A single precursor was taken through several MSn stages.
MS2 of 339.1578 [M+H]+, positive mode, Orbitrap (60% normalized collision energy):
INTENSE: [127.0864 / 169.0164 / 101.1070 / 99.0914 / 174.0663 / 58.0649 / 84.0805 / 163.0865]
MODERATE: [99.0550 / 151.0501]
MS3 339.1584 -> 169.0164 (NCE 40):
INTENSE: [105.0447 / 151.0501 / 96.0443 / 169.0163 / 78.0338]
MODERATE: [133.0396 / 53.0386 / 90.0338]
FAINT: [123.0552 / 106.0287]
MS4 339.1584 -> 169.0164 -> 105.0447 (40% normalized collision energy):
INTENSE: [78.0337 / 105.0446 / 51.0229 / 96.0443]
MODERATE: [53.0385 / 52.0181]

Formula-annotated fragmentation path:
C16H24ClN4O2+ -(C9H18N2O)-> C7H6ClN2O+ -(CHClO)-> C6H5N2+
1. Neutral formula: C16H23ClN4O2
2. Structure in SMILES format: Cc1c(Cl)cncc1NC(=O)N1CCCN(C(=O)C(C)C)CC1
